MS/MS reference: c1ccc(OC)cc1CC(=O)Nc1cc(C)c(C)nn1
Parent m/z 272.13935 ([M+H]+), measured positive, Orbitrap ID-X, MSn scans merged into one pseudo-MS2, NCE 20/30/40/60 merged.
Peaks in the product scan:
strong (>30%): 124.08682 [C6H10N3+]
medium (5-30%): 272.13972 [C15H18N3O2+] 81.05725 80.04943 121.06467 [C8H9O+] 42.03387 [C2H4N+] 66.03378
weak (<5%): 107.06033 [C6H7N2+] 91.05411 [C7H7+] 78.04633 [C6H6+] 79.05416 [C6H7+] 56.04947 150.06616 [C7H8N3O+] 53.03858 65.03852 [C5H5+]
